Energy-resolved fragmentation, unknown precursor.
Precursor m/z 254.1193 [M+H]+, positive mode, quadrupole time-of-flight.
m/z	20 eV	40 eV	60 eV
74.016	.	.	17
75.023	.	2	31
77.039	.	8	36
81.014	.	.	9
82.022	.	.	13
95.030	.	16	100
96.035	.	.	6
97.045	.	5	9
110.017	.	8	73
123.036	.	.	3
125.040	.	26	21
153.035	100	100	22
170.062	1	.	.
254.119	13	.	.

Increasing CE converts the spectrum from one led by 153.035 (C8H6FO2+) to one led by 95.030 (C6H4F+).
{"fragments": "153.035 C8H6FO2+, 125.040 C7H6FO+, 110.017 C6H3FO+, 95.030 C6H4F+, 82.022 C5H3F+, 75.023 C6H3+", "formula": "C13H16FNO3", "smiles": "COc1ccc(C(=O)NCC2CCCO2)cc1F"}
